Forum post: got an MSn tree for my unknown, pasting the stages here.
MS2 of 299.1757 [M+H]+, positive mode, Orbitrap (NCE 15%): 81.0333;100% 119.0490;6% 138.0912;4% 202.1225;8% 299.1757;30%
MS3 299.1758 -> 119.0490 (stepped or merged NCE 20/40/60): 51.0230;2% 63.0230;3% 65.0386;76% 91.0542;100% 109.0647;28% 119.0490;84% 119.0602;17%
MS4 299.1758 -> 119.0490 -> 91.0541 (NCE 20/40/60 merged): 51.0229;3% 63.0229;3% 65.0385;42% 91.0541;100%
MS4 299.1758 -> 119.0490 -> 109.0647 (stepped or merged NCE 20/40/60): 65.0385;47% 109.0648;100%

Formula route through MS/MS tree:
C18H23N2O2+ -(C10H16N2O)-> C8H7O+ -(CO)-> C7H7+
{"formula": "C18H22N2O2", "smiles": "Cc1ccc(C(=O)N2CCC(NCc3ccco3)CC2)cc1"}
